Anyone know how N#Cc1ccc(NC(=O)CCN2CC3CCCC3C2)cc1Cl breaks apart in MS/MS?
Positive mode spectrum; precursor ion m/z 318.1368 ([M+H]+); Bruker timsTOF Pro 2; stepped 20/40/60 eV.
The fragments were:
+++ (30-100%) | 124.113, 318.137
++ (5-30%) | 81.070, 95.086
CCS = 185.8
